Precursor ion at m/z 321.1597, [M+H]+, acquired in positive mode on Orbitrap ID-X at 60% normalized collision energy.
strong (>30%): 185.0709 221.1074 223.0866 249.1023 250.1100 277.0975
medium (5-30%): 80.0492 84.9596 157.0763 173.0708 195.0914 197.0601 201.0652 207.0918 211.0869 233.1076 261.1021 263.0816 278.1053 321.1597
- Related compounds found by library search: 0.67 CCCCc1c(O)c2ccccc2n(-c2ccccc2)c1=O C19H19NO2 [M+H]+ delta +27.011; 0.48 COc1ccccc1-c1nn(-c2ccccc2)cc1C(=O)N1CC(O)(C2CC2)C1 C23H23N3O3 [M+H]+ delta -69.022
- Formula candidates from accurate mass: C20H20N2O2 (-0.2 ppm), C12H24N4O4S (+1.9 ppm), C15H23F3N2S (-3.1 ppm), C17H21FN2O3 (-3.7 ppm); 18 CHNOPSFCl formulas within 5 ppm
- MolecularFormula: C20H20N2O2
- Note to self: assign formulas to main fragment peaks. 277.0975 C17H13N2O2+, 250.1100 C16H14N2O+, 223.0866 C14H11N2O+, 221.1074 C15H13N2+, 185.0709 C11H9N2O+
- What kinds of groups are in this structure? benzene ring; pyridine
- Elucidated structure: CCCCc1c(O)cc(-c2ccncc2)n(-c2ccccc2)c1=O
